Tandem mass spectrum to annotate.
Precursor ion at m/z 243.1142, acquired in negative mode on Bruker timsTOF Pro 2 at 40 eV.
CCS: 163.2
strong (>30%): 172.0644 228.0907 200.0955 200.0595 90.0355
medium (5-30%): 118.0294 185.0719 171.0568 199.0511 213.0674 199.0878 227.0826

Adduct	[M-H]-
Formula	C14H16N2O2
Rdbe	8
Smiles	CCCc1cc(=O)[nH]c(-c2cccc(OC)c2)n1
